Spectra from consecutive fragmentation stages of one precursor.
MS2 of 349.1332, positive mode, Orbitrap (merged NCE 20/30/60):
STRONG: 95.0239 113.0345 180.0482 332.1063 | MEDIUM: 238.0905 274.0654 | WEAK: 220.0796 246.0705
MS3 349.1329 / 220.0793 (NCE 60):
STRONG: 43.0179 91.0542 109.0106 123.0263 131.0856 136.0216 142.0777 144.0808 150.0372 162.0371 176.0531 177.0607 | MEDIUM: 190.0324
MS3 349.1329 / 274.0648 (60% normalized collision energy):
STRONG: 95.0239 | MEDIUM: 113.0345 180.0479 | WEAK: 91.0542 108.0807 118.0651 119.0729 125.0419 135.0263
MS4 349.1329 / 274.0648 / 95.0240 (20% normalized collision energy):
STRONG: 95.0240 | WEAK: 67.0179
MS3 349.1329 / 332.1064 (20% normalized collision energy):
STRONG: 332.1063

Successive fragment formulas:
C16H21N4O3S+, minus C4H7N3O2 gives C12H14NOS+
C16H21N4O3S+, minus C3H9NO gives C13H12N3O2S+, minus C9H9NOS gives C4H3N2O+
C16H21N4O3S+, minus H3N gives C16H18N3O3S+
{"adduct": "[M+H]+", "formula": "C16H20N4O3S", "smiles": "CC1(C)Cc2c(sc(NC(=O)c3ccn[nH]3)c2C(N)=O)C(C)(C)O1"}
